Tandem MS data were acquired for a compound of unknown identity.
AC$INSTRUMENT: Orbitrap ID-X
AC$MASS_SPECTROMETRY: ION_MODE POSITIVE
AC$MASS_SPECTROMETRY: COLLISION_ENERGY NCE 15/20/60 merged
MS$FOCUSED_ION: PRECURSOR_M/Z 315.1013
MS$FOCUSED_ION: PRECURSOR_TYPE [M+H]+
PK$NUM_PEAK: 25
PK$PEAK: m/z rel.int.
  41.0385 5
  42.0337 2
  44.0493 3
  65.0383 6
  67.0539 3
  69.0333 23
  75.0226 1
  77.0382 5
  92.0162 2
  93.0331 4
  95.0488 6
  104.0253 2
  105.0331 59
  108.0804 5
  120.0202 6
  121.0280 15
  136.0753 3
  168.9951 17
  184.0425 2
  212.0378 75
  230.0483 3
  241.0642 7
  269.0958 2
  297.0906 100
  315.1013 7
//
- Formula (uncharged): C13H18N2O5S
- Which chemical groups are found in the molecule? carboxylic acid; amide; sulfonamide; benzene ring
- Which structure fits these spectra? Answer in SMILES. C(C)(CNC(=O)c1cccc(S(=O)(=O)N(C)C)c1)C(=O)O
